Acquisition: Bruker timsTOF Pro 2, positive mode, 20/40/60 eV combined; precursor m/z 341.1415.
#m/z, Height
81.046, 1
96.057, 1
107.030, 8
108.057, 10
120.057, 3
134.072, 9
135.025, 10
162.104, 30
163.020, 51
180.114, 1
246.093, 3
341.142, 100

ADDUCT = [M+H]+
NEUTRAL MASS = 340.1336
PRECURSOR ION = C18H18FN4O2+
FRAGMENTS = 163.020 C9H4FO2+; 135.025 C8H4FO+; 107.030 C7H4F+
FORMULA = C18H17FN4O2
RDBE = 12
GROUPS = amide, aniline nitrogen, benzene ring, piperidine, furan, aryl fluoride
SMILES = C1CC(NC(=O)c2cc(F)cc3ccoc23)CN(c2cccnn2)C1
